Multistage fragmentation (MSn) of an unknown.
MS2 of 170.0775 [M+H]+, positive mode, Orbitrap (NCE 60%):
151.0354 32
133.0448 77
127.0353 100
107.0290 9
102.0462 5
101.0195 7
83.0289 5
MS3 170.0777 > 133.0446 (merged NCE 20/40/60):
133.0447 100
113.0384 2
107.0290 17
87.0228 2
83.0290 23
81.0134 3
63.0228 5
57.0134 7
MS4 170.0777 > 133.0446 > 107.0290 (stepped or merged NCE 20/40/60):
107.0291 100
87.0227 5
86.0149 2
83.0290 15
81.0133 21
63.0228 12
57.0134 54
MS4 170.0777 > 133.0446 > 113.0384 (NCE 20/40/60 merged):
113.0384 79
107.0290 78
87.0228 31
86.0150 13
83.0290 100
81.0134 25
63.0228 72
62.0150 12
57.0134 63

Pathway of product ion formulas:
C9H10F2N+ -(FH4N)-> C9H6F+ -(C2H2)-> C7H4F+
C9H10F2N+ -(FH4N)-> C9H6F+ -(FH)-> C9H5+
formula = C9H9F2N
smiles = NC1CC1c1ccc(F)c(F)c1
